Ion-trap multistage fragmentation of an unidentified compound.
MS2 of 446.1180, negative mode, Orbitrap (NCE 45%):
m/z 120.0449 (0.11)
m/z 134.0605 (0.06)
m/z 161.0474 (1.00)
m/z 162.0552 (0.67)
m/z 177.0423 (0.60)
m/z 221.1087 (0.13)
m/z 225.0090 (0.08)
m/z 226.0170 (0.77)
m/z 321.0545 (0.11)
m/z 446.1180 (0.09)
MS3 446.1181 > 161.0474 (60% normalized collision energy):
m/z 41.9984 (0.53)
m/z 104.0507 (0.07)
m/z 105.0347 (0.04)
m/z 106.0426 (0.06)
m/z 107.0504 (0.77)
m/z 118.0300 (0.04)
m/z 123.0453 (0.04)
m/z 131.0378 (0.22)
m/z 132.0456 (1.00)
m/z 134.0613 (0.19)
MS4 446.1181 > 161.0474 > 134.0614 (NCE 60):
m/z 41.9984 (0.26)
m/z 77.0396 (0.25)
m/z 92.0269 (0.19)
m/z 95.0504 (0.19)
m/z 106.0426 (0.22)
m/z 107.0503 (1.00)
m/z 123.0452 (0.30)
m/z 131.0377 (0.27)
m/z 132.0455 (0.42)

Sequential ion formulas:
C21H21FN3O5S- -(C12H14FN2O3S)-> C9H7NO2-
1. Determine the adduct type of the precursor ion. [M-H]-
2. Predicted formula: C21H22FN3O5S
3. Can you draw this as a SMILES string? Cc1ccc(NC(=O)C2CCCN2S(=O)(=O)c2cc3c(cc2C)NC(=O)CO3)cc1F
